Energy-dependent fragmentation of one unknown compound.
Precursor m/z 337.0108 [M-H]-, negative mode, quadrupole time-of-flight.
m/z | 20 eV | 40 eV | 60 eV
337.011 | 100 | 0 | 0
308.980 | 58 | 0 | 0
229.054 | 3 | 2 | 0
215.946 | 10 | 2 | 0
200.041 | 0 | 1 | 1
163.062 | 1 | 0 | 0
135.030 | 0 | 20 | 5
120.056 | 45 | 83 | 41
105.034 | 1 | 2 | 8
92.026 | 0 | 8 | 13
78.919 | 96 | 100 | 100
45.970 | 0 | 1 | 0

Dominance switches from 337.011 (C13H11BrFN4O-) to 78.919 (Br-) across the collision energy range.
fragments: 308.980 C11H7BrFN4O-, 135.030 C5H3N4O-, 120.056 C6H6N3-, 92.026 C4H2N3-, 78.919 Br-
formula: C13H12BrFN4O
name: 2-bromo-4-fluoro-N-[1-(4H-1,2,4-triazol-3-yl)cyclobutyl]benzamide
smiles: O=C(NC1(c2nnc[nH]2)CCC1)c1ccc(F)cc1Br
